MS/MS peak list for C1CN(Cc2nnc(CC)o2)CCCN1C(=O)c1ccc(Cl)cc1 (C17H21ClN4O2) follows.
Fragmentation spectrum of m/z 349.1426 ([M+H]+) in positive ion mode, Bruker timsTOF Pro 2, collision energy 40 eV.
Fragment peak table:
138.995,29 [C7H4ClO+] / 196.053,8 [C10H11ClNO+] / 208.053,100 [C11H11ClNO+] / 251.095,3 [C13H16ClN2O+]
